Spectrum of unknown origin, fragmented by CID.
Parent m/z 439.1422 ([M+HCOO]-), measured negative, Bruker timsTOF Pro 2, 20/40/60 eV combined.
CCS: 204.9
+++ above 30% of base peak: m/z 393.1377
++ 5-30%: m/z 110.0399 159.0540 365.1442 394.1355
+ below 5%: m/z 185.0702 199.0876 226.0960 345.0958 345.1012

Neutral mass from [M+HCOO]-: 439.1422 - 44.9982 = 394.1440 Da.
Mass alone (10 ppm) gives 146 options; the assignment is C21H19FN4O3, error -0.3 ppm, RDBE 14.
Peak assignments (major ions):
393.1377 C21H18FN4O3-, loss of formic acid from the adduct (CH2O2)
365.1442 C20H18FN4O2-, loss of C2H2O3
199.0876 C12H11N2O-, loss of C10H9FN2O4
110.0399 C6H5FN-, loss of C16H15N3O5
Explained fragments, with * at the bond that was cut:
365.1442 *C(CCCN(*)c1ccccc1F)NC(=O)c1cccc(-c2nnc(C)o2)c1
110.0399 *N(*)c1ccccc1F
The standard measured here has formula C21H19FN4O3 and structure Cc1nnc(-c2cccc(C(=O)NC3CCCN(c4ccccc4F)C3=O)c2)o1.
